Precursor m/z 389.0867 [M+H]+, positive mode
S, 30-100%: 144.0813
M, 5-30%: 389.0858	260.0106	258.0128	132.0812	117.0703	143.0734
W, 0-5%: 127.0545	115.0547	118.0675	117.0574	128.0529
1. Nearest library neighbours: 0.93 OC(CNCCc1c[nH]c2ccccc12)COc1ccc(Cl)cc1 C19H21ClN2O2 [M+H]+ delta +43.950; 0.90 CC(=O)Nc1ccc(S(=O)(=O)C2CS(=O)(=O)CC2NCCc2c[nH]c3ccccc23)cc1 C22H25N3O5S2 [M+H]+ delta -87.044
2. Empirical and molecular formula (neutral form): C19H21BrN2O2
3. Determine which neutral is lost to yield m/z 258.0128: C9H9N
4. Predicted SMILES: OC(CNCCc1c[nH]c2ccccc12)COc1cccc(Br)c1
5. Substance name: 1-(3-bromophenoxy)-3-{[2-(1H-indol-3-yl)ethyl]amino}propan-2-ol
6. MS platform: Bruker timsTOF Pro 2
7. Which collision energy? stepped 20/40/60 eV
8. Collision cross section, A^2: 178.8
